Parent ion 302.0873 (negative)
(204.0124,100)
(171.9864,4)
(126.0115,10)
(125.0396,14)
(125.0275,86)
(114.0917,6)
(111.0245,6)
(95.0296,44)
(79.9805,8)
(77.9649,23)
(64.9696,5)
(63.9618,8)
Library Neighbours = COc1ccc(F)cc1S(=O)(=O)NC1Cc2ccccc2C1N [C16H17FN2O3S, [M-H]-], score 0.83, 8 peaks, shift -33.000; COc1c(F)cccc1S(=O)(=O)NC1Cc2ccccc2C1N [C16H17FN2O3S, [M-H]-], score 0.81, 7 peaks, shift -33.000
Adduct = [M-H]-
Neutral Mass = 303.0941
Formula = C13H18FNO4S
Fragments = 95.0296 C6H4F-, 79.9805 H2NO2S-, 77.9649 NO2S-
Smiles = COc1ccc(F)cc1S(=O)(=O)NCC1(O)CCCC1
Instrument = Orbitrap ID-X
Collision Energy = 60% (normalized)
